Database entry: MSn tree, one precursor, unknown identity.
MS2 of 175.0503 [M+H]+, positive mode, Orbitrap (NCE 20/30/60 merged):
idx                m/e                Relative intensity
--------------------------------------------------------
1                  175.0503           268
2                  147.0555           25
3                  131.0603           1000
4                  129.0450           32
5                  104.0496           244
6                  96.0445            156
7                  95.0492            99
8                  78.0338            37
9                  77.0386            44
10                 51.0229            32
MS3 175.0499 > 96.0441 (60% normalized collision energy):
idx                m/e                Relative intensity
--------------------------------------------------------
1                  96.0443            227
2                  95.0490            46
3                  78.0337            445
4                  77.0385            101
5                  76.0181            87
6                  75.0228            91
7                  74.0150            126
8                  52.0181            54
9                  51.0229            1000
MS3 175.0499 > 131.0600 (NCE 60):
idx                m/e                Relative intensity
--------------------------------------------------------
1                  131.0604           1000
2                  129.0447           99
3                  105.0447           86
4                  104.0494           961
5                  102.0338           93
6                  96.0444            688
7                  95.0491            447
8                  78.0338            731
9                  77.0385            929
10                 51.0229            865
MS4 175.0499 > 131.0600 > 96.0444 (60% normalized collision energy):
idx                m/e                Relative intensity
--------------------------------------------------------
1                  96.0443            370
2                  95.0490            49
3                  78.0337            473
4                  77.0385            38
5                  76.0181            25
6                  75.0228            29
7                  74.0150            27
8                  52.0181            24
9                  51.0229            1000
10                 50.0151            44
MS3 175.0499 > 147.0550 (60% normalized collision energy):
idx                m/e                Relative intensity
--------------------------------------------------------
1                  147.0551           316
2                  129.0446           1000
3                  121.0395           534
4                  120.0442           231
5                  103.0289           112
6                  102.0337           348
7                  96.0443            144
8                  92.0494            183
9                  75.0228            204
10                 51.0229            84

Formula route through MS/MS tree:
C9H7N2O2+ -(CO2)-> C8H7N2+
C9H7N2O2+ -(CO)-> C8H7N2O+
Formula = C9H6N2O2
Smiles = O=C(O)c1ccc2ccncc2n1
Name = 1,7-NAPHTHYRIDINE-2-CARBOXYLIC ACID
